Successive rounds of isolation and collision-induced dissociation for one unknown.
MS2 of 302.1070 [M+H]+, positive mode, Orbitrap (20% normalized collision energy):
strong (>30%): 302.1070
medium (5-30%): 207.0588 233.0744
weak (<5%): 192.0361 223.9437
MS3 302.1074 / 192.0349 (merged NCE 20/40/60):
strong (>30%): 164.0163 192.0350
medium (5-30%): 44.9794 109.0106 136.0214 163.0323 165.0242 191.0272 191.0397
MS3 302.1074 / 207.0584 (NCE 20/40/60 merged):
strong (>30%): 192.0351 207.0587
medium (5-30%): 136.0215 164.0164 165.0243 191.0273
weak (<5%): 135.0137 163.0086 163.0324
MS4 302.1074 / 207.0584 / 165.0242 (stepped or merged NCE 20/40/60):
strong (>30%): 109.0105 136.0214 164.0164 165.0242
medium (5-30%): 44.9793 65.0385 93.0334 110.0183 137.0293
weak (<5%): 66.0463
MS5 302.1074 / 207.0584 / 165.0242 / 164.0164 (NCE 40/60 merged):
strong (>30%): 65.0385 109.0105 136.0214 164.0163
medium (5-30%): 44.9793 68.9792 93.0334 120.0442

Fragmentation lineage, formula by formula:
C14H16N5OS+, minus C4H5N3 gives C10H11N2OS+, minus C2H4N gives C8H7NOS+, minus H gives C8H6NOS+
formula	C14H15N5OS
smiles	COc1ccc(C)c2sc(N3CC(n4nccn4)C3)nc12
